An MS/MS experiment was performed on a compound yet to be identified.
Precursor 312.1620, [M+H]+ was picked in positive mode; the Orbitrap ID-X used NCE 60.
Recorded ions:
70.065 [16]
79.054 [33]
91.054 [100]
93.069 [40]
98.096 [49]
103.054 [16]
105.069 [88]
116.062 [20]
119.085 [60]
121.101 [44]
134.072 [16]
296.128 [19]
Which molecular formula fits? C16H25NO3S. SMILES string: COc1c(C)cc(S(=O)(=O)N2CCCCCC2)c(C)c1C.
